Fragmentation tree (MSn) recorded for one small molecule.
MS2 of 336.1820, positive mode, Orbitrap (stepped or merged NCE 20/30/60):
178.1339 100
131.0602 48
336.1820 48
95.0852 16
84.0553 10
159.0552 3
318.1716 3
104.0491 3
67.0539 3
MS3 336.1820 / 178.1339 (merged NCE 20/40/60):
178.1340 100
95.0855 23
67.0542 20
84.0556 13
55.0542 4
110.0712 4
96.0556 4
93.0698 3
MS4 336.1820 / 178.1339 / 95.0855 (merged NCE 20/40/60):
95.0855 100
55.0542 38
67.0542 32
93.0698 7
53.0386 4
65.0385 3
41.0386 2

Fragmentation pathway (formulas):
C19H22N5O+, minus C9H6N2O gives C10H16N3+, minus C3H5N3 gives C7H11+
Adduct: [M+H]+
Formula: C19H21N5O
Smiles: O=C(Cc1[nH]nc2ccccc12)Nc1cc(C2CC3CCC2C3)[nH]n1
